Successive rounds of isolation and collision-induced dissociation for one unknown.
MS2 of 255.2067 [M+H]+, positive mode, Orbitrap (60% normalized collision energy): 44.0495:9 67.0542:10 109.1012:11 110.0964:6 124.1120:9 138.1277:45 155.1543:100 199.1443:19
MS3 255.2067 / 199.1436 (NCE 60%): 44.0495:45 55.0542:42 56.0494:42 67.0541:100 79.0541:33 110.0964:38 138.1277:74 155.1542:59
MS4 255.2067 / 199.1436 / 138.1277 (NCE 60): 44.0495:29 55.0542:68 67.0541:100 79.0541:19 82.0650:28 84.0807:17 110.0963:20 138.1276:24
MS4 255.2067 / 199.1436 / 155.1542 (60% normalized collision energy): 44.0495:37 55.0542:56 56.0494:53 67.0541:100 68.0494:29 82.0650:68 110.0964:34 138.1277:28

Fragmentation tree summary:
C14H27N2O2+, minus C4H8 gives C10H19N2O2+, minus CH3NO2 gives C9H16N+
C14H27N2O2+, minus C4H8 gives C10H19N2O2+, minus CO2 gives C9H19N2+
FORMULA	C14H26N2O2
SMILES	CC(C)(C)OC(=O)N1CCC2(CCCNC2)CC1
